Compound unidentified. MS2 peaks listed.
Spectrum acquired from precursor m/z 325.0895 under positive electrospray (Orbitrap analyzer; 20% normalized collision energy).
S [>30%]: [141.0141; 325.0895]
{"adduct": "[M+H]+", "formula": "C17H10F2N4O", "smiles": "Fc1ccc(F)c(-c2nc(-c3cccc(-c4ccn[nH]4)c3)no2)c1", "name": "5-(2,5-DIFLUOROPHENYL)-3-[3-(1H-PYRAZOL-5-YL)PHENYL]-1,2,4-OXADIAZOLE"}
